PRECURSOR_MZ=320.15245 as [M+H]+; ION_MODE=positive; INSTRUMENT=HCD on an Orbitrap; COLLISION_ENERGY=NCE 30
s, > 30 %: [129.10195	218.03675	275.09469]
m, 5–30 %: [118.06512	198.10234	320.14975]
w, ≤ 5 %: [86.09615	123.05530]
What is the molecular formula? C17H22ClN3O. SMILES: CN(C)CCCNC(=O)c1cc(-c2ccc(Cl)cc2)cn1C. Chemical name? 4-(4-chlorophenyl)-N-[3-(dimethylamino)propyl]-1-methyl-1H-pyrrole-2-carboxamide.
